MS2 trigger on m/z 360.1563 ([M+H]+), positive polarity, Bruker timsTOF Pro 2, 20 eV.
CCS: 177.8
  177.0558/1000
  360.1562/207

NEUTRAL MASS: 359.1481
CANDIDATE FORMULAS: C18H27ClFNOS (+1.2 ppm), C16H26NO6P (-2.1 ppm), C18H21N3O5 (+2.5 ppm), C16H18FN7O2 (-4.4 ppm); 67 CHNOPSFCl formulas within 10 ppm
FORMULA: C18H21N3O5
PRECURSOR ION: C18H22N3O5+
SMILES: Cn1cc(OC2COCC2NC(=O)c2cccc3c2OCCCO3)cn1
